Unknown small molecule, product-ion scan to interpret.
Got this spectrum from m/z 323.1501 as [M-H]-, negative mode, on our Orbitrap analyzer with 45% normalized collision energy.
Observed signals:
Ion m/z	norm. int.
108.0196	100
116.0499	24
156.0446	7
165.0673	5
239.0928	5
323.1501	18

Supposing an [M-H]- ion, M works out to 323.1501 + 1.0073 = 324.1574 Da.
The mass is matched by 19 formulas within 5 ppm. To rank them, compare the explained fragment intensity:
C11H17FN10O +0.9 ppm, 96%
C18H20N4O2 -3.9 ppm, 96%
C9H22FN8O2P -4.2 ppm, 83%
C13H20F4N4O +0.2 ppm, 71%
C13H21ClN8 -1.2 ppm, 26%
Parsimony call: C18H20N4O2 (-3.9 ppm, RDBE 11) beats C11H17FN10O, which covers the fragments equally but needs more heteroatom kinds.
Explaining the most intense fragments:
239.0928 C13H11N4O-, loss of C5H8O
156.0446 C10H6NO-, loss of C8H13N3O
116.0499 C8H6N-, loss of C10H13N3O2
108.0196 C4H2N3O-, loss of C14H17NO
Verdict: O=C(Cn1ccc2ccccc21)Nc1cnn(C2CCOCC2)c1 (formula C18H20N4O2).
